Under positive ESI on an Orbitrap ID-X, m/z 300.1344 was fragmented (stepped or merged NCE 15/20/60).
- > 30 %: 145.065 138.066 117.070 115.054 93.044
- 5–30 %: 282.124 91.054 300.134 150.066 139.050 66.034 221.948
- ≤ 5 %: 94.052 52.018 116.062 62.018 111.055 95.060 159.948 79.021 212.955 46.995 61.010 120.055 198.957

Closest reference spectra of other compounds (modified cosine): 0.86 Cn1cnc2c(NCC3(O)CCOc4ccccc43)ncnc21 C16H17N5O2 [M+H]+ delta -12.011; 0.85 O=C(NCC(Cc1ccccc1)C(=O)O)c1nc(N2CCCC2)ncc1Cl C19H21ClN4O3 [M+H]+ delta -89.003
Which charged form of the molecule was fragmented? [M+H]+
Exact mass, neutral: 299.1270
Candidate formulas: C16H17N3O3 (+0.4 ppm), C12H21F3NO2P (+3.1 ppm), C11H26ClN3S2 (+4.9 ppm); 16 CHNOPSFCl formulas within 5 ppm
Formula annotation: C16H17N3O3
Annotate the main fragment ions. 145.065 C10H9O+, 138.066 C6H8N3O+, 117.070 C9H9+, 115.054 C9H7+, 93.044 C5H5N2+
Name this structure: 2-benzyl-3-[(6-methylpyrimidin-4-yl)formamido]propanoic acid
Which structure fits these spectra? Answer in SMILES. c1(CC(CNC(=O)c2cc(C)ncn2)C(=O)O)ccccc1
